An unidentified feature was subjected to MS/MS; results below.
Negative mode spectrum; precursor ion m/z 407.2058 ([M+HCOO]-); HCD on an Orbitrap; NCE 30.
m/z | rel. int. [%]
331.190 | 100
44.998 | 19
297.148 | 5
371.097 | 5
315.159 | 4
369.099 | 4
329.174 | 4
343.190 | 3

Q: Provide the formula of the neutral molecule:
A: C21H30O5
Q: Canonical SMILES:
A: CC12CCC(=O)C=C1CCC1C2C(O)CC2(C)C1CCC2(O)C(=O)CO
Q: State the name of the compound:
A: hydrocortisone
